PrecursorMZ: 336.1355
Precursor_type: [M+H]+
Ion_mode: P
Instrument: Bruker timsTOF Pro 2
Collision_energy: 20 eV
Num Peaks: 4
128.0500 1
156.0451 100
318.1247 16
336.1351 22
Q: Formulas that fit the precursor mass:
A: C19H17N3O3 (+3.7 ppm), C17H19F2N3S (+4.3 ppm), C8H23ClFN7O2S (-7.2 ppm); 58 CHNOPSFCl formulas within 10 ppm
Q: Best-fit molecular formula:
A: C19H17N3O3
Q: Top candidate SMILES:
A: COC(=O)N(C)c1ccc(NC(=O)c2cccc3cccnc23)cc1
Q: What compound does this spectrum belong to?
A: methyl N-methyl-N-[4-(quinoline-8-amido)phenyl]carbamate
